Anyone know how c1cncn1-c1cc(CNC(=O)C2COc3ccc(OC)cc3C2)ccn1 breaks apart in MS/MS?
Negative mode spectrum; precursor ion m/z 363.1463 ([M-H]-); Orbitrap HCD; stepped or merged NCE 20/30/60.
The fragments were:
# s (over 30%)
176.0622 / 140.0347 / 148.0524 / 177.0550
# m (5 to 30%)
41.9981 / 317.1049 / 363.1457 / 225.0775 / 162.0316 / 144.0561 / 65.0140 / 67.0296 / 348.1223 / 163.0758 / 159.0320 / 114.0555
